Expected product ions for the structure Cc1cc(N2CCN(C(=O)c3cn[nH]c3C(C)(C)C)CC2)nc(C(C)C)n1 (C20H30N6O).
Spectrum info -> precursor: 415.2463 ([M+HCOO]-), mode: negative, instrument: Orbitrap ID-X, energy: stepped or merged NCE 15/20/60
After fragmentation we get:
41.028;26
44.998;42
108.032;21
123.092;115
150.103;187
164.119;31
176.082;24
176.119;24
219.161;152
369.241;999
